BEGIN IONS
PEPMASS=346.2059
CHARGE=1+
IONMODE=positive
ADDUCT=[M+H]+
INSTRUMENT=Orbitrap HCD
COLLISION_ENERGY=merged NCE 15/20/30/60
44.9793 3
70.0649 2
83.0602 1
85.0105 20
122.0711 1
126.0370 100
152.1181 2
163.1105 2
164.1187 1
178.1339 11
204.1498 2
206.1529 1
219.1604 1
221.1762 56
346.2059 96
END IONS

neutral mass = 345.1987
fragments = 221.1762 C12H21N4+; 178.1339 C10H16N3+; 126.0370 C6H8NS+
formula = C18H27N5S
rdbe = 8
smiles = Cc1nc(C)c(CN2CCN(c3ccc(C(C)(C)C)nn3)CC2)s1
